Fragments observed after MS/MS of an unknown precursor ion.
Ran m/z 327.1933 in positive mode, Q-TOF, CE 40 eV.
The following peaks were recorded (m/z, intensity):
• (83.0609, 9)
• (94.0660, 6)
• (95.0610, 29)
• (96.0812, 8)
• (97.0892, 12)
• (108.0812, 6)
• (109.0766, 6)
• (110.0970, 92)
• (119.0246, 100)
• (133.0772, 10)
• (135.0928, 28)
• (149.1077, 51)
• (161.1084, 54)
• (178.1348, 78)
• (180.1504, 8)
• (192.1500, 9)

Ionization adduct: [M+H]+
Identify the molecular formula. C17H22N6O
Tentative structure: CN1CCCC(CNC(=O)c2c[nH]c(C#N)c2)C1c1ccnn1C
